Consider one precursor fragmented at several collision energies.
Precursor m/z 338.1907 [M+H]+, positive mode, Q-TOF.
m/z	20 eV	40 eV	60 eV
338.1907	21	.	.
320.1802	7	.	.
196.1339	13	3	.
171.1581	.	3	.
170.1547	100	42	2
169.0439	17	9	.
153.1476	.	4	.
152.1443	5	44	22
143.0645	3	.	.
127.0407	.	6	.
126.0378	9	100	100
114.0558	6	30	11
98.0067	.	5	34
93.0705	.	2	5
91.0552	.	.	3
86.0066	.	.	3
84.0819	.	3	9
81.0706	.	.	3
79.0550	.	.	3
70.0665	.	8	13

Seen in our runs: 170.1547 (C10H20NO+) tops the low-energy scan, 126.0378 (C6H8NS+) tops the high-energy scan.
1. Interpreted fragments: 196.1339 C11H18NO2+; 170.1547 C10H20NO+; 169.0439 C7H9N2OS+; 152.1443 C10H18N+; 126.0378 C6H8NS+; 98.0067 C4H4NS+; 70.0665 C4H8N+
2. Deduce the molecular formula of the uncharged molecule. C17H27N3O2S
3. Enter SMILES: CCC(NC(=O)N1CCCC1C1CCCCC1O)c1nccs1
